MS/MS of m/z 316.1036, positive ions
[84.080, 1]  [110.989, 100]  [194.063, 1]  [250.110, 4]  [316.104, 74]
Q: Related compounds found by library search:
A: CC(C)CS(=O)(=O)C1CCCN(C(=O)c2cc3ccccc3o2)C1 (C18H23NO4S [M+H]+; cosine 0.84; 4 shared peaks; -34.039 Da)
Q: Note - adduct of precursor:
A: [M+H]+
Q: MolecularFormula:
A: C14H21NO3S2
Q: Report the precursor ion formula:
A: C14H22NO3S2+
Q: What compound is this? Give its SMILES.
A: CC(C)CS(=O)(=O)C1CCCN(C(=O)c2ccsc2)C1
Q: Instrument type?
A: Orbitrap ID-X
Q: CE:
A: NCE 20
